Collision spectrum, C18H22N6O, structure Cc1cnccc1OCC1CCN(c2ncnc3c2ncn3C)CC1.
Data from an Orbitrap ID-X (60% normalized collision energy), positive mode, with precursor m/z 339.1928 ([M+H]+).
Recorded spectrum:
<mz>69.0697 79.0541 81.0697 110.0599 133.0508 135.0664 149.0821 150.0773 162.0772 174.0775 176.0930 185.0821 188.0930 200.0931 201.1008 202.1086 230.1400</mz>
<I>5 4 6 5 5 4 2 15 73 3 29 3 8 4 3 20 100</I>
